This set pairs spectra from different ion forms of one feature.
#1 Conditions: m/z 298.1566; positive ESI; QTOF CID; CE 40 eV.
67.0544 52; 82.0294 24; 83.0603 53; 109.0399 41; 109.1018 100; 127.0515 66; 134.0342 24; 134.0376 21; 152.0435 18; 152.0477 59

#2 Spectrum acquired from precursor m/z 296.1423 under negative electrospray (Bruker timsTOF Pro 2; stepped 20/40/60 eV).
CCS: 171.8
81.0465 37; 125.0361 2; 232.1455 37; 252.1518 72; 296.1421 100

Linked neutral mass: 297.1493 from 298.1566 as [M+H]+; 297.1496 from 296.1423 as [M-H]-
Formula: C14H20FN3O3
Fragments: from the [M+H]+ precursor, 134.0342 C6H4N3O+; 109.1018 C8H13+; 109.0399 C5H5N2O+; 83.0603 C4H7N2+; 67.0544 C5H7+
Smiles: CC(NC(=O)c1c(C(=O)O)cnn1C)C1CCC(F)CC1
